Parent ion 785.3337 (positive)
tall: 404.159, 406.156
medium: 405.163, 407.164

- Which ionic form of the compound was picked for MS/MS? [2M+Na]+
- Which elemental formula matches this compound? C20H28ClNO4
- Which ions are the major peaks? 404.159 C20H28ClNNaO4+
- Instrument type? Bruker timsTOF Pro 2
- CE: 20/40/60 eV combined
- Collision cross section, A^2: 279.4
